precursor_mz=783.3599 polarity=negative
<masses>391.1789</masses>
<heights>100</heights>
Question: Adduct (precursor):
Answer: [2M-H]-
Question: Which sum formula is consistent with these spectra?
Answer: C22H24N4O3
Question: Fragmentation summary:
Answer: 391.1789 C22H23N4O3-
Question: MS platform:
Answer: Bruker timsTOF Pro 2
Question: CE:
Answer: 20 eV
Question: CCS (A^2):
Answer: 266.9
